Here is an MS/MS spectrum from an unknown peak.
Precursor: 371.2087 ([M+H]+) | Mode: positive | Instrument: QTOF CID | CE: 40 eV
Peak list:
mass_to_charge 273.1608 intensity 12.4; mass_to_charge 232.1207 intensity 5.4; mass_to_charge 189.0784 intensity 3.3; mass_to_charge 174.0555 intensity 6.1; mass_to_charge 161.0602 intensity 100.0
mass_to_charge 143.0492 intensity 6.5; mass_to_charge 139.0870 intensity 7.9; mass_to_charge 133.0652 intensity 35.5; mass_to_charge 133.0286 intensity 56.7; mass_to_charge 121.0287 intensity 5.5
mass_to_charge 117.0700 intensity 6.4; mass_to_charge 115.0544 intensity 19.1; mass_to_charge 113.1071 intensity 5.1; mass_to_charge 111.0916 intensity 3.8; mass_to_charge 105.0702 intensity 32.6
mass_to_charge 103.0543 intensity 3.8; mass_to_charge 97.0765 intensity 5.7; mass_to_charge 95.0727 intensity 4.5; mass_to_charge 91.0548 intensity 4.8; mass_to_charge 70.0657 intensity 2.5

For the [M+H]+ case the neutral comes to 371.2087 - 1.0073 = 370.2014 Da.
With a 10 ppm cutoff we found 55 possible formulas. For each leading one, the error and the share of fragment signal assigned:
C13H26N10OS +0.7 ppm, 100%
C20H26N4O3 +2.5 ppm, 100%
C14H27N8O2P +5.3 ppm, 100%
C13H23FN10O2 +6.7 ppm, 100%
Fragment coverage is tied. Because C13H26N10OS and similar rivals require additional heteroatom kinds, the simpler C20H26N4O3 is chosen (+2.5 ppm; RDBE 10).
Given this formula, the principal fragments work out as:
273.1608 C16H21N2O2+, loss of C4H6N2O
161.0602 C10H9O2+, loss of C10H18N4O
139.0870 C7H11N2O+, loss of C13H16N2O2
133.0652 C9H9O+, loss of C11H18N4O2
133.0286 C8H5O2+, loss of C12H22N4O
115.0544 C9H7+, loss of C11H20N4O3
105.0702 C8H9+, loss of C12H18N4O3
Likely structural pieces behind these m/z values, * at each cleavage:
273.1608 *C(C)N1CCN(C(=O)c2ccccc2OCC=C)CC1
161.0602 *C(=O)c1ccccc1OCC=C
139.0870 *C(=O)N1CCN(C(*)C)CC1
133.0652 *c1ccccc1OCC=C
Output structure c1ccc(C(=O)N2CCN(C(C)c3nc(CC)no3)CC2)c(OCC=C)c1, formula C20H26N4O3.
